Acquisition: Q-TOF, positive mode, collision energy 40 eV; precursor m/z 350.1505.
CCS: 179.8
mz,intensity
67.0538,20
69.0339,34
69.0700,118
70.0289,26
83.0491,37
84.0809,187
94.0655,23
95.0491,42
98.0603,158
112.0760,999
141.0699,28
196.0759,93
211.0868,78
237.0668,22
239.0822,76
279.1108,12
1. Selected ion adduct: [M+H]+
2. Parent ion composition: C20H20N3O3+
3. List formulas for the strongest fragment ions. 196.0759 C13H10NO+, 112.0760 C6H10NO+, 98.0603 C5H8NO+, 84.0809 C5H10N+, 69.0700 C5H9+
4. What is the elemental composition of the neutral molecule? C20H19N3O3
5. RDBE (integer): 13
6. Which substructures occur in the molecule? lactam, benzene ring
7. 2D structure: CC1(c2nc(-c3cccc(Oc4ccccc4)c3)no2)CCC(=O)NC1
